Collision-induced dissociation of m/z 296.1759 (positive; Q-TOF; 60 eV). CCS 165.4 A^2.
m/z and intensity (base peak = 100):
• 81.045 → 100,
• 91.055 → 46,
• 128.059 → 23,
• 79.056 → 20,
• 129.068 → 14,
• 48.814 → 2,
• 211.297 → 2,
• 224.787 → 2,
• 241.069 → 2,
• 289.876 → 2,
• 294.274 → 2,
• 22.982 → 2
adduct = [M+H-H2O]+
formula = C18H23N3O2
smiles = O=C(CCc1c[nH]cn1)N1CCCC1(CO)Cc1ccccc1
